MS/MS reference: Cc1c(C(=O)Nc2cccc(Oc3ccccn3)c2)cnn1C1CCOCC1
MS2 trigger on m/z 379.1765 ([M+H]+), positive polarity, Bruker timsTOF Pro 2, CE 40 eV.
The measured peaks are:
intense at m/z 109.040 [C5H5N2O+]	187.087 [C11H11N2O+]	193.098 [C10H13N2O2+]	277.109 [C16H13N4O+]	295.120 [C16H15N4O2+].
moderate at m/z 83.061 [C4H7N2+]	95.061 [C5H7N2+]	170.061 [C11H8NO+]	199.087	213.067 [C12H9N2O2+]	225.067 [C13H9N2O2+]	307.119 [C17H15N4O2+].
faint at m/z 163.087 [C9H11N2O+]	167.119 [C9H15N2O+]	241.134	361.167 [C21H21N4O2+]	379.177 [C21H23N4O3+].
CCS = 197.4
